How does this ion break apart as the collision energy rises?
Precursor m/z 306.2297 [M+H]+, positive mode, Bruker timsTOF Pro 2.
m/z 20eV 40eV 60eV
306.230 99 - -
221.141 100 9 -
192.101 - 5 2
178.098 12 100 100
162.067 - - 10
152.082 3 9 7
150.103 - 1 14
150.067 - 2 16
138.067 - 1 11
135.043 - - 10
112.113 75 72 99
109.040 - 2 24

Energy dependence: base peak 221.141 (C11H17N4O+) at low CE -> 178.098 (C9H12N3O+) at high CE.
Q: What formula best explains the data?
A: C16H27N5O
Q: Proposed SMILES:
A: COc1ccnc(N2CCN(CCN3CCCCC3)CC2)n1
